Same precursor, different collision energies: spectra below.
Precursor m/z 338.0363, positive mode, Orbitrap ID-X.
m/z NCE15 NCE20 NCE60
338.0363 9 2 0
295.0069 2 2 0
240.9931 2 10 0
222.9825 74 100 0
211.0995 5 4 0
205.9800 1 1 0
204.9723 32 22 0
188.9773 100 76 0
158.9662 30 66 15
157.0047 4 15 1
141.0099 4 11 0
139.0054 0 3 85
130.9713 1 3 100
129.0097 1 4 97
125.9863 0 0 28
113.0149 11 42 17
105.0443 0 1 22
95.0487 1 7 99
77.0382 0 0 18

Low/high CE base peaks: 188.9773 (C7H6ClO2S+) / 130.9713 (C5H4ClS+).
Which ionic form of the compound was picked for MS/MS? [M+H]+. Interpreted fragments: 204.9723 C7H6ClO3S+; 188.9773 C7H6ClO2S+; 158.9662 C6H4ClOS+; 141.0099 C7H6ClO+; 130.9713 C5H4ClS+; 129.0097 C6H6ClO+; 113.0149 C6H6Cl+; 77.0382 C6H5+. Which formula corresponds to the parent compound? C14H12ClN3O3S. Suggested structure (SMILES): COc1ccc(Cl)cc1S(=O)(=O)n1nnc2cc(C)ccc21. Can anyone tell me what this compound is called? 1-(5-chloro-2-methoxybenzenesulfonyl)-5-methyl-1H-1,2,3-benzotriazole.
